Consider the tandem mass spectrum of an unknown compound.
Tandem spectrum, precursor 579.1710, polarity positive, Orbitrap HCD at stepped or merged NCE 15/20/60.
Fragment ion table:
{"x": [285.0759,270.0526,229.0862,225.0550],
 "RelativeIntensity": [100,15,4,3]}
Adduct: [M+H]+
Formula: C27H30O14
Class: Isoflavonoids
Groups: phenol; alcohol; methoxy; glycoside; benzene ring
Smiles: COc1cc2c(=O)c(-c3ccc(O)cc3)coc2cc1OC1OC(COC2OCC(O)C(O)C2O)C(O)C(O)C1O
Name: 6''-O-xylosyl-glycitin
